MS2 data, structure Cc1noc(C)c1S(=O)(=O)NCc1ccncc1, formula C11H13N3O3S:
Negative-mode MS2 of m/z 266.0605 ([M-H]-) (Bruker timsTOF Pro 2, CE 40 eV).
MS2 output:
strong (>30%): 92.0503
medium (5-30%): 78.0334 96.0450 158.0739 81.0463 123.0567 131.0625 64.9694 171.0209
weak (<5%): 107.0639 134.0607 63.9621 117.0464 153.0132 149.0722 82.0298
Ion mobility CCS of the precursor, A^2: 157.2
